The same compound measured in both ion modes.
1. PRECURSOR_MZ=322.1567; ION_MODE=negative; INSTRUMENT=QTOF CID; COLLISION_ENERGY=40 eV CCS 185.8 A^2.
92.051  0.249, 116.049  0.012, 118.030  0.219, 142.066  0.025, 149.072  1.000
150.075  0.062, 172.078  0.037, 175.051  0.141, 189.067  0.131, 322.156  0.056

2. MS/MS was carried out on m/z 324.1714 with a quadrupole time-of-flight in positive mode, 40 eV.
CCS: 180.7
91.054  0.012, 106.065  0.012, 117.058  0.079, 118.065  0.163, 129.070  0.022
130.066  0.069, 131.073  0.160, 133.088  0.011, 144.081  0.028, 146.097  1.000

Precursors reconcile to 323.1640 from 322.1567 as [M-H]-; 323.1641 from 324.1714 as [M+H]+.
{"formula": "C19H21N3O2", "fragments": "from the [M-H]- precursor, 189.067 C10H9N2O2-, 175.051 C9H7N2O2-, 149.072 C8H9N2O-, 118.030 C7H4NO-, 92.051 C6H6N-", "smiles": "CNC(=O)c1cccc(NC(=O)CN2c3ccccc3CC2C)c1"}
